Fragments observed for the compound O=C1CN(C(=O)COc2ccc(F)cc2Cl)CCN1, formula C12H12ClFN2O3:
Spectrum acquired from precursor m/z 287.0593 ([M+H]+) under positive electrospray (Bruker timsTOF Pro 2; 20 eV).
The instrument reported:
tall [>30%]: 142.074 [C6H10N2O2+] 230.038 [C10H10ClFNO2+] 259.065 [C11H13ClFN2O2+] 287.060 [C12H13ClFN2O3+]
medium [5-30%]: 85.052 [C4H7NO+] 85.076 [C4H9N2+] 99.056 [C4H7N2O+] 100.063 [C4H8N2O+] 113.071 [C5H9N2O+] 141.066 159.001 [C7H5ClFO+]
short [<5%]: 101.072 [C4H9N2O+] 194.061 [C10H9FNO2+]
Collision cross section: 163.3
